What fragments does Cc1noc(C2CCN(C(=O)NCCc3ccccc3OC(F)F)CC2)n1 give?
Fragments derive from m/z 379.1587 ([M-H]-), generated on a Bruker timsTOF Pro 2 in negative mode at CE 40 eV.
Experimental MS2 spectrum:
m/z            intensité (%)  attribution
107.0506       100            C7H7O-
162.0565       10             C9H8NO2-
214.0212       3
329.1583       4
Ion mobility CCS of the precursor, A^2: 186.0
